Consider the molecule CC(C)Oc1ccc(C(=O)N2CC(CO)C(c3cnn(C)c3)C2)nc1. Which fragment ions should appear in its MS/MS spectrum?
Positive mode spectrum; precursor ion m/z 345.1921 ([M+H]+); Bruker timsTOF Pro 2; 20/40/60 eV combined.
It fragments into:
over 30%:
94.030, 122.024, 345.193
5 to 30%:
135.093, 147.092, 151.051, 153.103, 164.072, 164.119, 221.093, 303.146
up to 5%:
95.061
CCS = 190.8
